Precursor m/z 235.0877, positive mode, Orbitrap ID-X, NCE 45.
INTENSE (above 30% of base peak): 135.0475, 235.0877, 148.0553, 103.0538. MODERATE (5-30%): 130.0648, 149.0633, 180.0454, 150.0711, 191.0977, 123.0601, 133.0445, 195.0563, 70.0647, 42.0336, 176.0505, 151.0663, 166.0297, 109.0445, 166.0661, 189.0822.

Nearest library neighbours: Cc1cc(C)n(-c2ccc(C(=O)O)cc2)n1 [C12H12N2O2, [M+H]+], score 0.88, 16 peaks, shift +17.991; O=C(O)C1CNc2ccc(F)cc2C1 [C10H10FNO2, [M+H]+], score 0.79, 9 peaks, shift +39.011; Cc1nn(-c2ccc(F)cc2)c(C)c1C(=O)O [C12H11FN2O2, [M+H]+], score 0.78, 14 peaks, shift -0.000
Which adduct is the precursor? [M+H]+
What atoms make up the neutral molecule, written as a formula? C12H11FN2O2
Losses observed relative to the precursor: CO2 (carbon dioxide) to 191.0977; CH2O2 (formic acid (or H2O + CO)) to 189.0822
Number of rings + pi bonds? 8
Which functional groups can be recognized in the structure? carboxylic acid; benzene ring; pyrazole; aryl fluoride
Which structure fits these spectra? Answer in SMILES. Cc1cc(C)n(-c2ccc(C(=O)O)cc2F)n1
